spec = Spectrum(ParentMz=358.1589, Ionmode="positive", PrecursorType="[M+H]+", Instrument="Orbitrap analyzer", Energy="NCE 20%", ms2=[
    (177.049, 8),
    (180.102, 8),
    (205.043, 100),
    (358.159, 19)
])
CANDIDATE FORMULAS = C14H26F3N3S2 (-1.1 ppm), C13H22F3N3O5 (+1.3 ppm), C19H23N3O2S (+1.5 ppm), C16H21F6NO (-3.1 ppm), C16H27ClF3NS (+3.2 ppm); 31 CHNOPSFCl formulas within 5 ppm
FORMULA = C19H23N3O2S
SMILES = COCCn1c(C)cc(C(=O)CSc2nc(C)cc(C)c2C#N)c1C
